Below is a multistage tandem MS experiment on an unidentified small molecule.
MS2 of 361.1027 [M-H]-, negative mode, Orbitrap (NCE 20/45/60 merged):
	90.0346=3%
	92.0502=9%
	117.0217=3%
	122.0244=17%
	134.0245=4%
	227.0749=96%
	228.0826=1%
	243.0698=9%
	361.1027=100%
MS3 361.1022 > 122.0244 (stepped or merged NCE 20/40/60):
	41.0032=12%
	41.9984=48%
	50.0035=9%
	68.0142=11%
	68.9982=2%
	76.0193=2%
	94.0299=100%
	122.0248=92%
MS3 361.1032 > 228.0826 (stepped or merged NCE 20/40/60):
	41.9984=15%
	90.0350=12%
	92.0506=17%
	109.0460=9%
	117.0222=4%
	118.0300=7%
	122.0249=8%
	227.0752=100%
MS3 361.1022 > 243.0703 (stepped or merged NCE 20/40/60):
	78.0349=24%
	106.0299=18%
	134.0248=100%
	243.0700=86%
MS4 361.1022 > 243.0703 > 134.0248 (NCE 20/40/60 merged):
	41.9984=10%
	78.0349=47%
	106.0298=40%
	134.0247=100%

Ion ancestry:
C18H18FN2O3S- -(C4H7NO2S)-> C14H11FNO-
{"formula": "C18H19FN2O3S", "smiles": "Cc1cc(C(=O)Nc2ccc(S(=O)(=O)N3CCCC3)cc2)ccc1F"}
